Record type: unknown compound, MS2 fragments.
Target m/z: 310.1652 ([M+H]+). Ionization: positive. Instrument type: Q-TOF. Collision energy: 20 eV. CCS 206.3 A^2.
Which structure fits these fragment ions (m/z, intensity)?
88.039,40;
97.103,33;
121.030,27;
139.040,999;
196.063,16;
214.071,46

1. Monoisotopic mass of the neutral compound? 309.1576
2. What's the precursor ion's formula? C16H24NO5+
3. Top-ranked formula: C16H23NO5
4. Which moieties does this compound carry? carboxylic acid, amide, furan
5. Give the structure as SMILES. Cc1oc(CNC(=O)COC2CCCC(C)C2)cc1C(=O)O
